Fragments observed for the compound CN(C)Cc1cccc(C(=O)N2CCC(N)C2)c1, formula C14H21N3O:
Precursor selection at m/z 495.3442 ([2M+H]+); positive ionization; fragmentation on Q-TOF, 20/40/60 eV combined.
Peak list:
# > 30 %
248.1764 [C14H22N3O+]
# 5–30 %
119.0499 [C8H7O+]; 203.1182 [C12H15N2O+]; 162.0928 [C10H12NO+]
# ≤ 5 %
91.0542 [C7H7+]
CCS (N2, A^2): 221.1
